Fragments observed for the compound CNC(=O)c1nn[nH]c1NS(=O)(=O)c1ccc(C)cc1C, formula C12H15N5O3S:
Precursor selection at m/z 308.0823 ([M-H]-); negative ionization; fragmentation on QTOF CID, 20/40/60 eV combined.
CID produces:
BEGIN PEAKS
105.0704 / 20 (C8H9-)
123.0315 / 7 (C4H3N4O-)
169.0327 / 100 (C8H9O2S-)
184.0431 / 5 (C8H10NO2S-)
187.0985 / 42
251.0601 / 8 (C10H11N4O2S-)
253.0651 / 7
308.0821 / 74 (C12H14N5O3S-)
END PEAKS
